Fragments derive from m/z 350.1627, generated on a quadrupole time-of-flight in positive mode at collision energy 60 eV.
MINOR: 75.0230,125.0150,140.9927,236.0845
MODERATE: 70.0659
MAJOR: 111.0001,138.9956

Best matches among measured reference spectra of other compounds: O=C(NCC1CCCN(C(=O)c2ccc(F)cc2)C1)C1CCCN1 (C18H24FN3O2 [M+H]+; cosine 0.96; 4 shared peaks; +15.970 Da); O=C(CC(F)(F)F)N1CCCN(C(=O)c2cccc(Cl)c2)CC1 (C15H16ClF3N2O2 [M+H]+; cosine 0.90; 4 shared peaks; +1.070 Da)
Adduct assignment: [M+H]+
What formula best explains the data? C18H24ClN3O2
What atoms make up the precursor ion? C18H25ClN3O2+
Which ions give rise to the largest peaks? 138.9956 C7H4ClO+; 111.0001 C6H4Cl+; 70.0659 C4H8N+
Functional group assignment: amide, secondary amine, benzene ring, piperidine, pyrrolidine, aryl chloride
In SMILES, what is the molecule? C1CC(CNC(=O)C2CCCN2)CN(C(=O)c2cccc(Cl)c2)C1
Give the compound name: N-{[1-(3-chlorobenzoyl)piperidin-3-yl]methyl}pyrrolidine-2-carboxamide
